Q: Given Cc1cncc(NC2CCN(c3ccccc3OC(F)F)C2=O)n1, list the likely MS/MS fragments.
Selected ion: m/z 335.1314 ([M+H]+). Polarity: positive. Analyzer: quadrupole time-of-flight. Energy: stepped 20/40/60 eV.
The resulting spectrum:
strong (>30%): 335.133 [C16H17F2N4O2+]
medium (5-30%): 267.124 [C15H15N4O+] 152.051 [C8H7FNO+] 148.088 136.088 124.057 93.046
CCS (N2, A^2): 171.2
